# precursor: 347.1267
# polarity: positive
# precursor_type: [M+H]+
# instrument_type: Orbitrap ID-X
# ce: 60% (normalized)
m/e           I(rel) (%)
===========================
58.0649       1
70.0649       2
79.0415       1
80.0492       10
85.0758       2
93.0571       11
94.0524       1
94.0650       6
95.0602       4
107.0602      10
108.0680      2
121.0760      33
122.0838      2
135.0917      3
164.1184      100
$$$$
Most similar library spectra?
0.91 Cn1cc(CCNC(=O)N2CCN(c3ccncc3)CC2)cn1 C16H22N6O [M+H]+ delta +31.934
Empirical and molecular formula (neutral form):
C17H19ClN4O2
Exercise: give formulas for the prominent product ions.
164.1184 C9H14N3+, 121.0760 C7H9N2+, 107.0602 C6H7N2+, 95.0602 C5H7N2+, 94.0650 C6H8N+, 93.0571 C6H7N+, 80.0492 C5H6N+
Canonical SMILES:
COc1cc(NC(=O)N2CCN(c3ccncc3)CC2)ccc1Cl
